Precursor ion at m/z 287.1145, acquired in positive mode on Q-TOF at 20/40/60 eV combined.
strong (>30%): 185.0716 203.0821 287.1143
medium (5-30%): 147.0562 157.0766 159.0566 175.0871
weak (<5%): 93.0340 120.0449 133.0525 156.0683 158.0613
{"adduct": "[M+K]+", "formula": "C14H20N2O2", "smiles": "COc1cccc(CCNC(=O)C2(N)CCC2)c1"}
